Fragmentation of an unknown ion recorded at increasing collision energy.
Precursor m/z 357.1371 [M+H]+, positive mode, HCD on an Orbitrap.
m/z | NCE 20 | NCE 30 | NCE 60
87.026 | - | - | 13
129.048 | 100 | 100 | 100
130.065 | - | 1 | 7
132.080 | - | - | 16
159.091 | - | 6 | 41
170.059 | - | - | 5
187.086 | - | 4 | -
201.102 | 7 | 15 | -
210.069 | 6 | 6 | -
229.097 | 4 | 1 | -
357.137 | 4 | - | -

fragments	201.102 C12H13N2O+; 159.091 C10H11N2+; 132.080 C9H10N+; 129.048 C5H9N2S+
formula	C18H20N4O2S
smiles	CC(=O)NC(Cc1c[nH]c2ccccc12)C(=O)Nc1nc(C)c(C)s1
